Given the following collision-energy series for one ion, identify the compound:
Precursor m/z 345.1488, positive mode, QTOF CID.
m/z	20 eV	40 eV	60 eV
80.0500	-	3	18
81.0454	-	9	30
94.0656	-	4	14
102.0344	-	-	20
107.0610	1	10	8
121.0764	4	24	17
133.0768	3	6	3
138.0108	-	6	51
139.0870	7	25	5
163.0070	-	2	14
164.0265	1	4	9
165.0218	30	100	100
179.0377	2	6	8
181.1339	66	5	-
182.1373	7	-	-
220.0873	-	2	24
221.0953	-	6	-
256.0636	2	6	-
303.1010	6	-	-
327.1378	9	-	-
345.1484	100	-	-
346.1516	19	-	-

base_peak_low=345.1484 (C18H22ClN4O+); base_peak_high=165.0218 (C8H6ClN2+)
Adduct	[M+H]+
Fragments	181.1339 C10H17N2O+; 165.0218 C8H6ClN2+; 163.0070 C8H4ClN2+; 139.0870 C7H11N2O+; 138.0108 C7H5ClN+; 121.0764 C7H9N2+; 102.0344 C7H4N+; 94.0656 C6H8N+
Formula	C18H21ClN4O
Smiles	CC(C)n1cc(C2CN(c3c(Cl)cccc3C#N)CC2CO)cn1
Name	3-chloro-2-[(3S,4R)-3-(hydroxymethyl)-4-[1-(propan-2-yl)-1H-pyrazol-4-yl]pyrrolidin-1-yl]benzonitrile
